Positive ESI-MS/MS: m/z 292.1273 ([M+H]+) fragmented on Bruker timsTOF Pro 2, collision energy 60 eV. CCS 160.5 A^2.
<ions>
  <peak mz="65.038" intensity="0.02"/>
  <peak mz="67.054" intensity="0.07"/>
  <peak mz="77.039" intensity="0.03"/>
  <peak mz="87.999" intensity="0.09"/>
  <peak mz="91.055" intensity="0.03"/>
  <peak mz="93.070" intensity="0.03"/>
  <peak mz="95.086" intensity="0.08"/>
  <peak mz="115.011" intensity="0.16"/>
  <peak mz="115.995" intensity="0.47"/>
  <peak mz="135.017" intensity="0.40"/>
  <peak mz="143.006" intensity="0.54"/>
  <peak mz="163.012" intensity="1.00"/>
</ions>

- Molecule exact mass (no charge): 291.1195
- Which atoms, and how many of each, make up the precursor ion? C12H17F3N3O2+
- Which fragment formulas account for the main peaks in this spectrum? 163.012 C5H2F3N2O+; 135.017 C4H2F3N2+; 95.086 C7H11+
- Propose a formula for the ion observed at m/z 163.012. C5H2F3N2O+
- Which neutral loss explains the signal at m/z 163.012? C7H15NO
- Molecular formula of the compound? C12H16F3N3O2
- Sum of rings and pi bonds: 5
- Detected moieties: amide, alcohol, imidazole, trifluoromethyl
- What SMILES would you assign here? O=C(NCC1CCCCC1O)c1nc[nH]c1C(F)(F)F
- Which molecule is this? N-{[(1S,2R)-2-hydroxycyclohexyl]methyl}-5-(trifluoromethyl)-1H-imidazole-4-carboxamide
